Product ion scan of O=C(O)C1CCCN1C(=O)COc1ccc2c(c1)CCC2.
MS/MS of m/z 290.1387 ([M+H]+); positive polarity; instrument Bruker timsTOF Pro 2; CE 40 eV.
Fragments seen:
- 117.070 (100) "C9H9+"
- 147.081 (79) "C10H11O+"
- 119.086 (54) "C9H11+"
- 91.055 (40) "C7H7+"
- 115.054 (30) "C9H7+"
- 70.065 (28) "C4H8N+"
- 100.076 (22) "C5H10NO+"
- 112.076 (11) "C6H10NO+"
- 128.071 (9) "C6H10NO2+"
- 129.071 (5) "C10H9+"
- 216.138 (4) "C14H18NO+"
- 83.073 (3) "C5H9N+"
- 98.060 (3) "C5H8NO+"
- 133.065 (3) "C9H9O+"
Collision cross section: 172.7
